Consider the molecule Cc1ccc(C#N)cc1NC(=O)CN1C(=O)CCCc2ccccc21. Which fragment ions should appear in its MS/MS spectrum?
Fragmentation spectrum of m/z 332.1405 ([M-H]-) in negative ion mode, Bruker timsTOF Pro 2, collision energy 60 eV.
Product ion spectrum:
strong (>30%): 131.062
medium (5-30%): 116.051 118.066 130.054 132.046 160.077
weak (<5%): 130.068 144.046
CCS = 183.0
